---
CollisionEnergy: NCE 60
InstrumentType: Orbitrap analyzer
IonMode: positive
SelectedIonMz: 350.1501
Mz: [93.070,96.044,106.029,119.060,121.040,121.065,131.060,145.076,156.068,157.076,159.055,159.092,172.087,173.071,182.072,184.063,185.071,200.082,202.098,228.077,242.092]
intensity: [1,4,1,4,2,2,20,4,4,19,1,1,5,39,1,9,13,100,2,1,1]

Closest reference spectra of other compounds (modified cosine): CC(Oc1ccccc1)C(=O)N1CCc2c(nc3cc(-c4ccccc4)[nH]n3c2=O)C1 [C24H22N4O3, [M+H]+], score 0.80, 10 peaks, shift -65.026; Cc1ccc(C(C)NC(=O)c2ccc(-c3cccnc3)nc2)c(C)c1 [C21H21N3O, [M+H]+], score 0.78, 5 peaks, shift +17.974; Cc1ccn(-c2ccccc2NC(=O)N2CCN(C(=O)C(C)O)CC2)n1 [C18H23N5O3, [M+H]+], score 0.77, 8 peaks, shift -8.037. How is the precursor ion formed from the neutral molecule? [M+H]+. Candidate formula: C20H19N3O3. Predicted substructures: amide; benzene ring; pyridine; pyrimidine. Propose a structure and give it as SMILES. CC(Oc1ccccc1)C(=O)N1CCc2nc3ccccn3c(=O)c2C1.
